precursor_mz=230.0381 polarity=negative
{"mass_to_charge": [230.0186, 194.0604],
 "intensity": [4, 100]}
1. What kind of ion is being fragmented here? [M+Cl]-
2. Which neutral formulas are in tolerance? C5H11ClFN5 (0.0 ppm), C13H9NO (+1.5 ppm), C10H10FNO2 (-4.4 ppm), C5H13N3O3S (+4.8 ppm)
3. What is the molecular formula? C13H9NO
4. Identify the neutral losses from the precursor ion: ClH (hydrogen chloride) to 194.0604
5. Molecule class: Organoheterocyclic compounds > Quinolines and derivatives
6. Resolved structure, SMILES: O=c1c2ccccc2[nH]c2ccccc12
7. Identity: acridone
8. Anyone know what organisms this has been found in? Thamnosma montana
9. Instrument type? Orbitrap ID-X
10. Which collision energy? stepped or merged NCE 15/20/60
